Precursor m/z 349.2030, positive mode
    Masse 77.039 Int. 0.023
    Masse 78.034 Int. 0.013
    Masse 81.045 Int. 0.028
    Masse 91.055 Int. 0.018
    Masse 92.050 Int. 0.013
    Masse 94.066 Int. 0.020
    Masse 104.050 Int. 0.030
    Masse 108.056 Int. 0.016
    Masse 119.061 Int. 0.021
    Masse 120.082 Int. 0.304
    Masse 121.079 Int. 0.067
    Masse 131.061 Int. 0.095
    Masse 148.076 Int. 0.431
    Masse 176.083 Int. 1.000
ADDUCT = [M+H]+
NEUTRAL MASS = 348.1950
FORMULA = C21H24N4O
DIAGNOSTIC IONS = 77.039 = phenyl
SMILES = O=C(c1ccc(N2CCCC2)nn1)N1CC2(CCCC2)c2ccccc21
INSTRUMENT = Bruker timsTOF Pro 2
COLLISION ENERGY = 40 eV
CCS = 191.0
